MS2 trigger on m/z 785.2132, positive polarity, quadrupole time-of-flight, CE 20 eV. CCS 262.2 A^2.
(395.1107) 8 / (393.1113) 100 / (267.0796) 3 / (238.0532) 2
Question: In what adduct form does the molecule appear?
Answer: [2M+H]+
Question: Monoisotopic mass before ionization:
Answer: 392.1042
Question: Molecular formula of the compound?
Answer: C18H20N2O6S
Question: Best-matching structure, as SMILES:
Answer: o1c(CNC(=O)c2ccc3c(c2)CC(C)N3S(C)(=O)=O)cc(C(=O)O)c1C
